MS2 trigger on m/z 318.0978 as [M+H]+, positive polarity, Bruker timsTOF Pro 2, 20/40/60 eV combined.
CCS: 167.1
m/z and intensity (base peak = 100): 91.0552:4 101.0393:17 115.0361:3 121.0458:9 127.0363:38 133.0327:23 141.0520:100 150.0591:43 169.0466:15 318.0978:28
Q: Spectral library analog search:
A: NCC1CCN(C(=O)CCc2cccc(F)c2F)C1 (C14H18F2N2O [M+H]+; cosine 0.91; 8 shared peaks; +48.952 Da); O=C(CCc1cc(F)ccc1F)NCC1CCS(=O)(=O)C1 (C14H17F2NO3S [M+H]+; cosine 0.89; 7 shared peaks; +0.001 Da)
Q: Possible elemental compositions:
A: C9H15N7O4S (-0.3 ppm), C14H17F2NO3S (+2.5 ppm), C12H14F3N5S (-5.3 ppm), C17H16FNO2S (+6.1 ppm), C20H15NOS (+9.7 ppm); 54 CHNOPSFCl formulas within 10 ppm
Q: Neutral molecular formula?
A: C14H17F2NO3S
Q: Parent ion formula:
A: C14H18F2NO3S+
Q: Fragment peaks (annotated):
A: 150.0591 C5H12NO2S+; 141.0520 C8H7F2+; 127.0363 C7H5F2+
Q: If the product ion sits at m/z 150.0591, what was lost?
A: C9H6F2O
Q: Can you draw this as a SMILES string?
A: O=C(CCc1ccc(F)c(F)c1)NCC1CCS(=O)(=O)C1
